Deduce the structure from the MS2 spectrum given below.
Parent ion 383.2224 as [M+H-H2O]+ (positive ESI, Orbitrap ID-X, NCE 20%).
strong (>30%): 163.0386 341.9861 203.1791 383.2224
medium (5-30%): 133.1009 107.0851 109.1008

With [M+H-H2O]+ as the ion type, we get M = 383.2224 + 17.0033 = 400.2257.
Even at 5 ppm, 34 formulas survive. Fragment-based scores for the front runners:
C17H32N6O3S +0.1 ppm, 77%
C21H33FO6 -1.1 ppm, 77%
C24H32O5 +1.8 ppm, 77%
Tie-break: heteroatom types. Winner C24H32O5 (+1.8 ppm, RDBE 9); runner-up C21H33FO6 needs more element kinds.
Subformula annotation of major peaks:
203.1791 C15H23+, loss of C9H8O4
163.0386 C9H7O3+, loss of C15H24O
133.1009 C10H13+, loss of C14H18O4
109.1008 C8H13+, loss of C16H18O4
107.0851 C8H11+, loss of C16H20O4
Result: 7-[(2,6-dihydroxy-2,5,5,8a-tetramethyl-3,4,4a,6,7,8-hexahydro-1H-naphthalen-1-yl)methoxy]chromen-2-one | C24H32O5 | CC1(O)CCC2C(C)(C)C(O)CCC2(C)C1COc1ccc2ccc(=O)oc2c1
To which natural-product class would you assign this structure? Shikimates and Phenylpropanoids / Coumarins / Simple coumarins
State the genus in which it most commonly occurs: Ferula
